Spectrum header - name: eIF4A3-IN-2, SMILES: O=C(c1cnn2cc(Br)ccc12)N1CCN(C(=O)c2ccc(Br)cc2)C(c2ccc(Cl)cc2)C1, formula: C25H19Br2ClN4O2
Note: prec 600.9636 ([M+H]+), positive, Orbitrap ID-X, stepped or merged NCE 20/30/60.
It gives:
big peaks:
222.9505 [C8H4BrN2O+]
mid-size peaks:
182.9441 [C7H4BrO+], 194.9554 [C7H4BrN2+], 225.9865 [C9H9BrNO+]
small peaks:
116.0367 [C7H4N2+], 212.9663
